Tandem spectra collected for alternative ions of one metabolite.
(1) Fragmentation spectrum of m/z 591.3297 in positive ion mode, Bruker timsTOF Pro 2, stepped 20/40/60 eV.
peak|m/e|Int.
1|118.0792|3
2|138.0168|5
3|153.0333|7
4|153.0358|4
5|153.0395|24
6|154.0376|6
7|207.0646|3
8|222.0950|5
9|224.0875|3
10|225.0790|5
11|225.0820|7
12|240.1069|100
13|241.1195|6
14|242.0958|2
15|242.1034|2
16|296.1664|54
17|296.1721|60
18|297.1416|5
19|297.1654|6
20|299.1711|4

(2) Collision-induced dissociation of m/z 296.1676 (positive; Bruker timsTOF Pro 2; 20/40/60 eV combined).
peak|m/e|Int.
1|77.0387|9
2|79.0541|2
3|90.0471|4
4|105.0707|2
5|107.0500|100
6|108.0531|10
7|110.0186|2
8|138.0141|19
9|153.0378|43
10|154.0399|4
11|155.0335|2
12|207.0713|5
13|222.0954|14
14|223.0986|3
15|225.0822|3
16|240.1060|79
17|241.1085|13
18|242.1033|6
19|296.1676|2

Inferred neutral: 295.1612 from 591.3297 as [2M+H]+; 295.1603 from 296.1676 as [M+H]+
- Elemental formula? C16H25NO2S
- Fragment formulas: from the [M+H]+ precursor, 240.1060 C12H18NO2S+; 222.0954 C12H16NOS+; 153.0378 C8H9OS+; 138.0141 C7H6OS+; 107.0500 C7H7O+
- In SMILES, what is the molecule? CS(=O)c1ccc(CNC2CC(C)(C)OC2(C)C)cc1
